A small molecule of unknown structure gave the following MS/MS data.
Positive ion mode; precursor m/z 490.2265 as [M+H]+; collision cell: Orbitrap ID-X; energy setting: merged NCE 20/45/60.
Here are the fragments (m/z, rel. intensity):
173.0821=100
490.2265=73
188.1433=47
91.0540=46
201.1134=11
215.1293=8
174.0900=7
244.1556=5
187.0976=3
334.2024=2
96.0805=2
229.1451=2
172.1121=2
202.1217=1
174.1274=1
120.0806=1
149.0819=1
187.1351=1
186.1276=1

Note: [M+H]+ assumed; M = 490.2265 - 1.0073 = 489.2192 Da.
Accurate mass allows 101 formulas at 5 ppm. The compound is C27H31N5O2S (-1.3 ppm, 15 rings plus double bonds).
Which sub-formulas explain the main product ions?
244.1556 C13H18N5+, loss of C14H14O2S
215.1293 C12H15N4+, loss of C15H17NO2S
201.1134 C11H13N4+, loss of C16H19NO2S
188.1433 C13H18N+, loss of C14H14N4O2S
174.0900 C9H10N4+, loss of C18H22NO2S
173.0821 C9H9N4+, loss of C18H23NO2S
91.0540 C7H7+, loss of C20H25N5O2S; benzyl/tropylium
Which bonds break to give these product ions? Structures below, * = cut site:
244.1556 *N1CCC(C)C(N(C)c2ncnc3c2ccn3*)C1
188.1433 *C1CN(Cc2ccccc2)CCC1C
The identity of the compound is Cc1ccc(S(=O)(=O)n2ccc3c(N(C)C4CN(Cc5ccccc5)CCC4C)ncnc32)cc1, formula C27H31N5O2S.
